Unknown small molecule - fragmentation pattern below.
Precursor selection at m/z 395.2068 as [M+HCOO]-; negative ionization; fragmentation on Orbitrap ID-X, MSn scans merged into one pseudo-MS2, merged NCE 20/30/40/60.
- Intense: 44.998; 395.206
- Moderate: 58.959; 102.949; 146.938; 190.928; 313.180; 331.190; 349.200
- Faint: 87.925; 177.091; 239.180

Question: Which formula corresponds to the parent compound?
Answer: C20H30O5
Question: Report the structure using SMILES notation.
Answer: C=C1C(=O)C23C(O)CC4C(C)(C)CCC(O)C4(CO)C2CCC1C3O
Question: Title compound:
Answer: kamebakaurin
